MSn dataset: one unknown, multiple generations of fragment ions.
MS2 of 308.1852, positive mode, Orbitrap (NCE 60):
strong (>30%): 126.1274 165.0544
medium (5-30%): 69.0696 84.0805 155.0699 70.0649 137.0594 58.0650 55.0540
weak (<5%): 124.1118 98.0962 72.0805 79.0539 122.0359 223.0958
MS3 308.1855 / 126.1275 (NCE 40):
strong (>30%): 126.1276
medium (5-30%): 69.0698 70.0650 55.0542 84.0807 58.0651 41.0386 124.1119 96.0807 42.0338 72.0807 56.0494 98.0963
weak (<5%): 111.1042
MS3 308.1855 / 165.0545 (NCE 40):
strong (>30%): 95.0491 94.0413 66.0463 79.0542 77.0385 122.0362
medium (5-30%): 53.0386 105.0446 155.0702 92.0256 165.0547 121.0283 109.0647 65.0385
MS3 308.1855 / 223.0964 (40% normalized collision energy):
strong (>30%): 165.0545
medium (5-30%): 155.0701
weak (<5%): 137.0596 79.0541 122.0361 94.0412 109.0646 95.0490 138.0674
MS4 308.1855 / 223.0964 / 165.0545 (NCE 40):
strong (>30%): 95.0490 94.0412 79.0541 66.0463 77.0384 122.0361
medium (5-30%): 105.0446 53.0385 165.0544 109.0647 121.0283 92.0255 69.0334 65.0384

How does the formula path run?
C17H26NO4+, minus C9H10O4 gives C8H16N+
C17H26NO4+, minus C8H17NO gives C9H9O3+
C17H26NO4+, minus C5H11N gives C12H15O4+, minus C3H6O gives C9H9O3+
Q: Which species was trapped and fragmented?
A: [M+H]+
Q: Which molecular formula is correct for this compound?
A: C17H25NO4
Q: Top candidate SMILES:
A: COc1ccc(C(=O)OC(C)CN2CCCCC2)cc1OC
